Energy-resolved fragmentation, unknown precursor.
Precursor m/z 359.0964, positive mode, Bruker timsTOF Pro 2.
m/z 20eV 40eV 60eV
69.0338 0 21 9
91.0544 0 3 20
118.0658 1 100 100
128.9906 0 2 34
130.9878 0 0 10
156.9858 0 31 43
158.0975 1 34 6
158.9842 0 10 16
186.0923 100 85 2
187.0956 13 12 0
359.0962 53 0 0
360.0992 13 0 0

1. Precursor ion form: [M+H]+
2. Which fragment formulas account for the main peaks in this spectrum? 156.9858 C7H3ClFO+, 128.9906 C6H3ClF+, 91.0544 C7H7+
3. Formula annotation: C19H16ClFN2O2
4. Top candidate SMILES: Cc1ccc(-c2nc(CCNC(=O)c3cccc(Cl)c3F)co2)cc1
